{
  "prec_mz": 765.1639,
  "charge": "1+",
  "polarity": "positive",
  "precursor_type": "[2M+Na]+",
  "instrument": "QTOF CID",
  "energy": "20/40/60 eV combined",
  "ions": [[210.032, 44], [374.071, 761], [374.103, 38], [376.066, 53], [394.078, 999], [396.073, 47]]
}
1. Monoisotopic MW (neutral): 371.0871
2. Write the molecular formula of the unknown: C16H19ClFN3O2S
